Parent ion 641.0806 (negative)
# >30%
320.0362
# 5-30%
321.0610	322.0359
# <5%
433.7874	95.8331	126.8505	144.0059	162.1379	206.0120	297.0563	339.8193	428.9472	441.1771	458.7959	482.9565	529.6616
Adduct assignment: [2M-H]-
What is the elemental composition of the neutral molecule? C12H16ClNO5S
Top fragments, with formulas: 320.0362 C12H15ClNO5S-
Canonical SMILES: CN(C(C)C(=O)O)S(=O)(=O)c1cc(Cl)cc(COC)c1
Instrument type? Bruker timsTOF Pro 2
Energy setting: 20 eV
Collision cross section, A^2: 224.6
